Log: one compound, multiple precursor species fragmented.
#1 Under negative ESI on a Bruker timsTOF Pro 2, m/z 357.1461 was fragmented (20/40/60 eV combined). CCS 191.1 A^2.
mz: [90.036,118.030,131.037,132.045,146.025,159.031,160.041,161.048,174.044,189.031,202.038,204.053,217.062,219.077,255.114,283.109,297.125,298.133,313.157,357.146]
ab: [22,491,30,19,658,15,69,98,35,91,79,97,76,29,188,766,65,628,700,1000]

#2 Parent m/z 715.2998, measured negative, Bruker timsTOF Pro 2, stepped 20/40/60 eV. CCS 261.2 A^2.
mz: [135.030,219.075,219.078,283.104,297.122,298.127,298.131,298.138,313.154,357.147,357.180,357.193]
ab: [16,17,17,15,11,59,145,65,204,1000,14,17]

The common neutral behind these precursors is 358.1534 from 357.1461 as [M-H]-; 358.1535 from 715.2998 as [2M-H]-.
Formula	C19H22N2O5
Fragments	from the [2M-H]- precursor, 357.147 C19H21N2O5-; 313.154 C18H21N2O3-
Name	rac-(3aR,6aS)-1-(5,6-dimethoxy-1H-indole-2-carbonyl)-octahydrocyclopenta[b]pyrrole-3a-carboxylic acid
Smiles	COc1cc2cc(C(=O)N3CCC4(C(=O)O)CCCC34)[nH]c2cc1OC
